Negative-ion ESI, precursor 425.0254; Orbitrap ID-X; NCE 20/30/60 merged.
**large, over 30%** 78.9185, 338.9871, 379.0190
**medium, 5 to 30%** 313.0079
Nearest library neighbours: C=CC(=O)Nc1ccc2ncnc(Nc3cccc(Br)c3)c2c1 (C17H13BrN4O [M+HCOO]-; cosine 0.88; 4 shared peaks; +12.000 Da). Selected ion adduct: [M+HCOO]-. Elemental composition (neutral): C18H13BrN4O. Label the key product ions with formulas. 379.0190 C18H12BrN4O-, 338.9871 C15H8BrN4O-, 313.0079 C14H10BrN4-, 78.9185 Br-. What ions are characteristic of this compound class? 78.9185 = bromide. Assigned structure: CC#CC(=O)Nc1ccc2ncnc(Nc3cccc(Br)c3)c2c1.
